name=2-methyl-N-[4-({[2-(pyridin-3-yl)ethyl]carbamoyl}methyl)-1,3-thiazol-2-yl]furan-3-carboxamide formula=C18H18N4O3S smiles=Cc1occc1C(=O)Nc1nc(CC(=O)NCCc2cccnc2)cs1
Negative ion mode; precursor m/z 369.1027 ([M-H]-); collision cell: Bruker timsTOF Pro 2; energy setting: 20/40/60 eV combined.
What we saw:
<mz>81.0353 107.0264 113.0184 121.0411 141.0014 149.0360 221.0394 369.1034</mz>
<intensity>0.03 0.02 0.27 0.03 0.10 0.74 1.00 0.95</intensity>
<annotation>"C5H5O-" "" "C4H5N2S-" "" "" "" "" "C18H17N4O3S-"</annotation>
CCS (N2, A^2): 184.3
